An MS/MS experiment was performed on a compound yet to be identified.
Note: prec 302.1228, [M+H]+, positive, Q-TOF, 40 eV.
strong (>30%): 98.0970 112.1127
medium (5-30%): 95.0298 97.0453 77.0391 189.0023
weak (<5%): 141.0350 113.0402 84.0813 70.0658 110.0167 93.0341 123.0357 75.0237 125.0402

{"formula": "C14H20FNO3S", "smiles": "COc1ccc(F)cc1S(=O)(=O)N1CC(C)CC(C)C1"}
